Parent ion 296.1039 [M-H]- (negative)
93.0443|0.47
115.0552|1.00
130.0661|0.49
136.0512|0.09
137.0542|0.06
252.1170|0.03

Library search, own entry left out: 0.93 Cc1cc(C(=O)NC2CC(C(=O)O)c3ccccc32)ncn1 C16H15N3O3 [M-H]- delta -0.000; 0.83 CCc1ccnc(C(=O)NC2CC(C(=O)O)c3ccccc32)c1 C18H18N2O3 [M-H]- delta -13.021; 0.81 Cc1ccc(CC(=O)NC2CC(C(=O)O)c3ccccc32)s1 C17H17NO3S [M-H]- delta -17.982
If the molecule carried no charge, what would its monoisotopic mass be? 297.1113
What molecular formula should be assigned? C16H15N3O3
Fragment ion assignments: 136.0512 C6H6N3O-; 130.0661 C9H8N-; 115.0552 C9H7-; 93.0443 C5H5N2-
Predicted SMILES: Cc1cnc(C(=O)NC2CC(C(=O)O)c3ccccc32)cn1
Instrument: Bruker timsTOF Pro 2
Which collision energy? 40 eV
CCS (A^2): 187.0
